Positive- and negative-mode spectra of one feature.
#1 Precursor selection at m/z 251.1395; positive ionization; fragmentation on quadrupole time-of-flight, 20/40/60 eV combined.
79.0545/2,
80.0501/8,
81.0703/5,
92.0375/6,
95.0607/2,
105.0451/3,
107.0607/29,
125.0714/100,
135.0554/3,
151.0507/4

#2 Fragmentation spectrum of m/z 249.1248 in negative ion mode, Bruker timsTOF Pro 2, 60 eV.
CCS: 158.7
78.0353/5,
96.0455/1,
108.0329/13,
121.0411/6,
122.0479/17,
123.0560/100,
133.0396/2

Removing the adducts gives 250.1322 from 251.1395 as [M+H]+, 250.1321 from 249.1248 as [M-H]-.
1. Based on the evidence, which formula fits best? C13H18N2O3
2. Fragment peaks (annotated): from the [M+H]+ precursor, 125.0714 C6H9N2O+; 107.0607 C6H7N2+; 92.0375 C5H4N2+; 81.0703 C6H9+; 80.0501 C5H6N+
3. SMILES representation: Cc1ccc(NC(=O)C(C)(O)C2CCC2)c(O)n1
